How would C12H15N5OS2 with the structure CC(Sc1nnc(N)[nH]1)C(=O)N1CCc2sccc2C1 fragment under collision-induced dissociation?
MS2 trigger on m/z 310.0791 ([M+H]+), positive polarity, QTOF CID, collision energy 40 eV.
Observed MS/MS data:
intense (over 30%)	143.0392 [C4H7N4S+]
moderate (5 to 30%)	84.0562 111.0266 [C6H7S+] 123.0266 [C7H7S+] 138.0376 [C7H8NS+] 140.0531 [C7H10NS+] 171.0339 [C5H7N4OS+]
faint (up to 5%)	84.9859 [C2HN2S+] 101.0174 126.0125 [C4H4N3S+]
